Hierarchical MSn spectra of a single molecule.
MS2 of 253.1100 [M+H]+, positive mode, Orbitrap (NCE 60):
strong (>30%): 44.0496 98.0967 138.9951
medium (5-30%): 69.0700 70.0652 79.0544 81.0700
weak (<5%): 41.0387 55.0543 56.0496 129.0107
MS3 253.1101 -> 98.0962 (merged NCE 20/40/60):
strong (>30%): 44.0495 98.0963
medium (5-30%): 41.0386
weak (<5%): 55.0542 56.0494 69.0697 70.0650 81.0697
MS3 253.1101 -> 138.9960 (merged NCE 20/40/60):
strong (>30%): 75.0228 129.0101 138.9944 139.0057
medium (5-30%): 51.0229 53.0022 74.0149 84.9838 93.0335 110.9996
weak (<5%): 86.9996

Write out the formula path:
C13H18ClN2O+ -(C7H6ClNO)-> C6H12N+
formula: C13H17ClN2O
smiles: O=C(NC1CCCNCC1)c1cccc(Cl)c1
